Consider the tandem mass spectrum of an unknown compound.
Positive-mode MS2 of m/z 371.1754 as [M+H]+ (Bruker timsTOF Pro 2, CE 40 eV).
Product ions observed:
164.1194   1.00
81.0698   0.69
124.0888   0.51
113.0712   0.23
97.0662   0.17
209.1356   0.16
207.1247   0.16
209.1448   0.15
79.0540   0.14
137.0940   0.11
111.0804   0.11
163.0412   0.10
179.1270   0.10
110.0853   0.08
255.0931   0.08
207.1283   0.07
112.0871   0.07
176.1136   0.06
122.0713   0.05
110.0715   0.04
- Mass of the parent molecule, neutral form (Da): 370.1675
- List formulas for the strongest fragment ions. 164.1194 C9H14N3+, 113.0712 C5H9N2O+, 81.0698 C6H9+
- What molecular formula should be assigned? C16H26N4O4S
- Structural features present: lactam; sulfonamide; pyrazole
- Compound: N-[1-(1,3-dimethyl-1H-pyrazol-5-yl)-2-oxopiperidin-3-yl]-2-(oxolan-2-yl)ethane-1-sulfonamide
- Proposed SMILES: Cc1cc(N2CCCC(NS(=O)(=O)CCC3CCCO3)C2=O)n(C)n1
